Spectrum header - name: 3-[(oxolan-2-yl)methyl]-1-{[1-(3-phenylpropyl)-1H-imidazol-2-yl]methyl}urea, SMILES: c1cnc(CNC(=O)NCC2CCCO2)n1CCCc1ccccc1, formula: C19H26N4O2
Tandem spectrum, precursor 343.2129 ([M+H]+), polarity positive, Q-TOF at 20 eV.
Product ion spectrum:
Tall:
343.2133 [C19H27N4O2+] / 242.1294 [C14H16N3O+] / 216.1500 [C13H18N3+] / 199.1234 [C13H15N2+]
Short:
126.0550 [C6H8NO2+]
